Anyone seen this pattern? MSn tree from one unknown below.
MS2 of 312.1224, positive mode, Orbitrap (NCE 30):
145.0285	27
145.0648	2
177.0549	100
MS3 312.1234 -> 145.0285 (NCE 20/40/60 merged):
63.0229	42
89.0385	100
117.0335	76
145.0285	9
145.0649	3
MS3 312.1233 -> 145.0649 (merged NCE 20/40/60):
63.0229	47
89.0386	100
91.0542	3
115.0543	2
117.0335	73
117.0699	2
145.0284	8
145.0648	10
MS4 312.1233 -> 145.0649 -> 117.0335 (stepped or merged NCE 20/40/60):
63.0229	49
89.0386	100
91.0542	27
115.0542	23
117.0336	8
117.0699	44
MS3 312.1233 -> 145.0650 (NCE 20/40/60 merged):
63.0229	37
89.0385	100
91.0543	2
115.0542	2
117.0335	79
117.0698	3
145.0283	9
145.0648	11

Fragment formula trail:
C18H18NO4+ -(C9H13NO2)-> C9H5O2+
C18H18NO4+ -(C8H9NO3)-> C10H9O+ -(C2H4)-> C8H5O+
What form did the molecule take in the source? [M+H-H2O]+. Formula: C18H19NO5. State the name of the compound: N-trans-Feruloyloctopamine. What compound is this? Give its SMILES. c1cc(C(O)CNC(=O)C=Cc2ccc(O)c(OC)c2)ccc1O. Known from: Solanum melongena, Caroxylon tetrandrum and 3 more.
